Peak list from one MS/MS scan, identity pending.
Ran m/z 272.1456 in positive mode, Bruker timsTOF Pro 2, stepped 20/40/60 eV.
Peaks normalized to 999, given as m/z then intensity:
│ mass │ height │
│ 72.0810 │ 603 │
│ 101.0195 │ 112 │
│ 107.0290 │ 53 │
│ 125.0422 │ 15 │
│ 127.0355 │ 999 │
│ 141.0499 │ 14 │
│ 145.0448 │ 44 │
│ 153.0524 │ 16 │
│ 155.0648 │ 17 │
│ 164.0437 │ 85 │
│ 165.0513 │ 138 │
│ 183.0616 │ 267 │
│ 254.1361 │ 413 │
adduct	[M+H]+
formula	C14H19F2NO2
smiles	CC(C)(O)CNC(=O)CCCc1ccc(F)c(F)c1
name	4-(3,4-difluorophenyl)-N-(2-hydroxy-2-methylpropyl)butanamide
